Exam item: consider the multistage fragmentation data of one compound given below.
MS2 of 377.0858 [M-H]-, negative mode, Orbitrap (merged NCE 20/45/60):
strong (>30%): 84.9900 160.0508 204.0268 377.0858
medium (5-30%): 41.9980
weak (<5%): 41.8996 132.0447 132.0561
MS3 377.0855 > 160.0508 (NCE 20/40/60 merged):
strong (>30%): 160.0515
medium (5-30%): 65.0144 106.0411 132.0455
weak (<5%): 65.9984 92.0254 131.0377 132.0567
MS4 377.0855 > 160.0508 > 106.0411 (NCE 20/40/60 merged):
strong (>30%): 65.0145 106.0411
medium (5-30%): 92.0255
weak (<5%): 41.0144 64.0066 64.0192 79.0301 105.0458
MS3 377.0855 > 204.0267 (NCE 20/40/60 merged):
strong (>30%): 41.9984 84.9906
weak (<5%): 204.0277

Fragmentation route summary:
C17H12F3N4O3- -(C9H6F3NO2)-> C8H6N3O- -(C3H2O)-> C5H4N3-
formula	C17H13F3N4O3
smiles	O=C(c1cccc(OC(F)(F)F)c1)N1CCc2nc3cc[nH]n3c(=O)c2C1
